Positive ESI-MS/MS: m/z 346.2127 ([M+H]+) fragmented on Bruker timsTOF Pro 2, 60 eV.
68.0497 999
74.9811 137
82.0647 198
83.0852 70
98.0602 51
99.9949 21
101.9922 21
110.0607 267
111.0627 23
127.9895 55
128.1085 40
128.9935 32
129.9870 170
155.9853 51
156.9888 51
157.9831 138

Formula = C19H27N3O3
Precursor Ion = C19H28N3O3+
Fragments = 110.0607 C6H8NO+, 98.0602 C5H8NO+, 83.0852 C6H11+, 82.0647 C5H8N+, 68.0497 C4H6N+
Groups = amide
Smiles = Cc1noc(C)c1CN(Cc1c(C)noc1C)C(=O)CC1CCCC1
